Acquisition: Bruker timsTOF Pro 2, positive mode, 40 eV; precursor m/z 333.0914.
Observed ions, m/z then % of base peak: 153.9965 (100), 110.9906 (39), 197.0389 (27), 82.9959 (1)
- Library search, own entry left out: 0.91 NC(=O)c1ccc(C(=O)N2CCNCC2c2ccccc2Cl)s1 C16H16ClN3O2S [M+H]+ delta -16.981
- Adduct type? [M+H]+
- Provide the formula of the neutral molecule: C16H16N2O4S
- PRECURSOR_FORMULA: C16H17N2O4S+
- Assign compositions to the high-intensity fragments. 153.9965 C6H4NO2S+, 110.9906 C5H3OS+
- Substructure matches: amide, alcohol, benzene ring, thiophene
- Give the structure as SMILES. O1CCN(C(=O)c2ccc(C(N)=O)s2)C(CO)c2ccccc21
- Which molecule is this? 5-[5-(hydroxymethyl)-2,3,4,5-tetrahydro-1,4-benzoxazepine-4-carbonyl]thiophene-2-carboxamide
